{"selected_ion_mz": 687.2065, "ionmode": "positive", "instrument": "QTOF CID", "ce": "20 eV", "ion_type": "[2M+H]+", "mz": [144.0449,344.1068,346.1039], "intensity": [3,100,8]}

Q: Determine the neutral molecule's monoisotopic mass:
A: 343.0991
Q: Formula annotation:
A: C17H17N3O3S
Q: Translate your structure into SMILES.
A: CNS(=O)(=O)c1cc(NC(=O)c2ccc3[nH]ccc3c2)ccc1C
